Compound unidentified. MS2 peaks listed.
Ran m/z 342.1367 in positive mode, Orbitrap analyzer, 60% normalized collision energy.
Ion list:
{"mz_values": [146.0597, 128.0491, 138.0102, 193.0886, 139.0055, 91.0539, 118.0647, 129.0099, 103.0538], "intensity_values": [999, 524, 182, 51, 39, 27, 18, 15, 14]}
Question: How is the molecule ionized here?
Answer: [M+H]+
Question: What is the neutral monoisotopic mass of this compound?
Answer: 341.1295
Question: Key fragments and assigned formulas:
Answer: 193.0886 C14H11N+, 146.0597 C9H8NO+, 138.0102 C7H5ClN+, 128.0491 C9H6N+
Question: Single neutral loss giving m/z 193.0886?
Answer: C5H10ClN2O
Question: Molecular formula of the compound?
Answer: C19H20ClN3O
Question: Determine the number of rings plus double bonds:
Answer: 11
Question: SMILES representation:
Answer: CC(C)NC(=O)N1CC(c2ccccc2)C(c2ccc(Cl)cc2)=N1
